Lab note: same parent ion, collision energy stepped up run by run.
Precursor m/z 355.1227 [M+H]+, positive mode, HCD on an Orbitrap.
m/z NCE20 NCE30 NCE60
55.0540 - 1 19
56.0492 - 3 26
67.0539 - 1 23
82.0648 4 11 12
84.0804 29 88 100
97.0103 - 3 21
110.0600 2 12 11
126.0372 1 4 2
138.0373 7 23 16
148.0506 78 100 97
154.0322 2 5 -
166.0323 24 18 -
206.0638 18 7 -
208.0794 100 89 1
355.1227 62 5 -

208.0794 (C11H14NOS+) is most intense at low collision energy but is overtaken by 84.0804 (C5H10N+) at high collision energy.
fragments	208.0794 C11H14NOS+, 206.0638 C11H12NOS+, 166.0323 C8H8NOS+, 148.0506 C7H6N3O+, 138.0373 C7H8NS+, 110.0600 C6H8NO+, 97.0103 C5H5S+, 84.0804 C5H10N+
formula	C18H18N4O2S
smiles	O=C(Cc1cccs1)N1CCC(n2cnc3ncccc3c2=O)CC1
